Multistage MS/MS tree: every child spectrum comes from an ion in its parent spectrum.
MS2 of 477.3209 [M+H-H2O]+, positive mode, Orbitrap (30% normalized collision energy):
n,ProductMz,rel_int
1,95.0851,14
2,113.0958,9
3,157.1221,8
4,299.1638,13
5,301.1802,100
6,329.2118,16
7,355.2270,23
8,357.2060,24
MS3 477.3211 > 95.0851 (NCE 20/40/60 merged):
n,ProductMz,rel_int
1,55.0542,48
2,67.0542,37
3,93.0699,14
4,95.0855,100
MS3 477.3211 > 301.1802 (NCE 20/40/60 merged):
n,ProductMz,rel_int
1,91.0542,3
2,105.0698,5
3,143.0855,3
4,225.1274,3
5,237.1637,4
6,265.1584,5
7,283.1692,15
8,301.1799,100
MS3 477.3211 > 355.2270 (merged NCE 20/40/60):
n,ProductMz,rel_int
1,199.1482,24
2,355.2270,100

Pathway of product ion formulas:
C28H45O6+ -(C21H34O6)-> C7H11+
C28H45O6+ -(C9H20O3)-> C19H25O3+
C28H45O6+ -(C5H14O3)-> C23H31O3+
1. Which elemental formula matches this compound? C28H46O7
2. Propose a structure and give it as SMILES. CC(C)C(C)(O)CC(O)C(C)(O)C1CCC2(O)C3=CC(=O)C4CC(O)C(O)CC4(C)C3CCC12C
3. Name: Panuosterone
4. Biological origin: Tapinella panuoides
